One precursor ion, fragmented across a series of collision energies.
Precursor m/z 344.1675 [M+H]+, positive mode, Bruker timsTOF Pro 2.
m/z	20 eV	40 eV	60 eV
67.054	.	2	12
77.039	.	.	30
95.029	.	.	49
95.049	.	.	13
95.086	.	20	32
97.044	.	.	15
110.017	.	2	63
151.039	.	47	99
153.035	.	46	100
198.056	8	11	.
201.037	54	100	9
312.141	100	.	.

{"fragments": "312.141 C16H20F2NO3+, 201.037 C9H7F2O3+, 198.056 C9H9FNO3+, 151.039 C8H7O3+, 95.086 C7H11+, 95.049 C6H7O+, 77.039 C6H5+, 67.054 C5H7+", "formula": "C17H23F2NO4", "smiles": "COc1ccc(C(=O)NCC2(OC)CCCCC2)c(OC(F)F)c1"}
